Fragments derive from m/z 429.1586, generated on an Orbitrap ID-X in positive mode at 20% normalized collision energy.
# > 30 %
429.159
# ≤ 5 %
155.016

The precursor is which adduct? [M+H]+. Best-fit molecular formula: C21H24N4O4S. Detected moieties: amide; lactam; sulfonamide; benzene ring; pyridine; piperazine. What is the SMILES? Cc1ccc(S(=O)(=O)N2C(=O)CCC2C(=O)N2CCN(c3ccccn3)CC2)cc1. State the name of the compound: 1-(4-METHYLBENZENESULFONYL)-5-[4-(PYRIDIN-2-YL)PIPERAZINE-1-CARBONYL]PYRROLIDIN-2-ONE.
